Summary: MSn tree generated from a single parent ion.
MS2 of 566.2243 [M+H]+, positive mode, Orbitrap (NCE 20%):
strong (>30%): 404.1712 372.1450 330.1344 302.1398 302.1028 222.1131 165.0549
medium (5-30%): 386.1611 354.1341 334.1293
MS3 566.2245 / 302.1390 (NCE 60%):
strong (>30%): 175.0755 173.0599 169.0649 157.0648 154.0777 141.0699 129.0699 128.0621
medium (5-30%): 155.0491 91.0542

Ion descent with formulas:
C27H36NO12+, minus C10H16O8 gives C17H20NO4+
Top-ranked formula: C27H35NO12. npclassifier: Alkaloids > Tyrosine alkaloids. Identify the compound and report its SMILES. C(O)C1OC(OC2OC=C(C(=O)OC)C(CC3c4cc(O)c(O)cc4CCN3C(C)=O)C2C=C)C(O)C(O)C1O. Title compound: Ipecoside.
